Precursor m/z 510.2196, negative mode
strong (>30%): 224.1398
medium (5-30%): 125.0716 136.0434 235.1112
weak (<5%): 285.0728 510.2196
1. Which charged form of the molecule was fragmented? [M-H]-
2. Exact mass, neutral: 511.2287
3. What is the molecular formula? C23H37N5O4S2
4. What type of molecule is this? Benzene and substituted derivatives
5. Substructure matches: amide; secondary amine; sulfonamide; thioether; benzene ring
6. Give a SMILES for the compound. CCNCCS(=O)(=O)NCC1(c2ccccc2)SC(NC(=O)C(C)(C)C)=NN1C(=O)C(C)(C)C
7. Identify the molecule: Litronesib
8. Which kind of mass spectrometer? Orbitrap ID-X
9. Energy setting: NCE 30%
